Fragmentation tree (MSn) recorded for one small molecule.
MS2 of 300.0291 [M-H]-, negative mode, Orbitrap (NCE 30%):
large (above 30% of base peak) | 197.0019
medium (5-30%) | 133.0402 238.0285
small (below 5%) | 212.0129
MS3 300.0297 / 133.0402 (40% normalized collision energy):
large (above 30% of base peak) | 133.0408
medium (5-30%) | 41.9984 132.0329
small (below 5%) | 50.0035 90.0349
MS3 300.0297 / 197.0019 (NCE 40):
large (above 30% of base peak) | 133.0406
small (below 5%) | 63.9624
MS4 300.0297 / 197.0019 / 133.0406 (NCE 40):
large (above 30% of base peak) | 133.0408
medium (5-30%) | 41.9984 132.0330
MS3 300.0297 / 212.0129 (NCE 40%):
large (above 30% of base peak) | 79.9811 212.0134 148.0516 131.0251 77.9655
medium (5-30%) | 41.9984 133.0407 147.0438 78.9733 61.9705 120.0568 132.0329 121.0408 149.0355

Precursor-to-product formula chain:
C10H10N3O6S-, minus C3H5NO5S gives C7H5N2O-
C10H10N3O6S-, minus C3H5NO3 gives C7H5N2O3S-, minus O2S gives C7H5N2O-
C10H10N3O6S-, minus C3H4O3 gives C7H6N3O3S-
Q: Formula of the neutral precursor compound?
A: C10H11N3O6S
Q: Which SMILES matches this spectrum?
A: O=C(O)C(CO)NS(=O)(=O)c1ccc2[nH]c(=O)[nH]c2c1
